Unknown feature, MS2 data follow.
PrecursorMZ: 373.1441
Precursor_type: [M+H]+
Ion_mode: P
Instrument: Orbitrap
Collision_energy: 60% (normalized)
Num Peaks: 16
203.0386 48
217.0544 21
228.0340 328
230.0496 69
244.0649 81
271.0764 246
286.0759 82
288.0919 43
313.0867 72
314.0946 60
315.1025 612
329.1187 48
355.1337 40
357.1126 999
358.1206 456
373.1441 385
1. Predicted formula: C17H20N6O2S
2. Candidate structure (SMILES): C1COCCN1c1nc(-c2cnc(N)nc2)nc2cc(C(C)(C)O)sc12
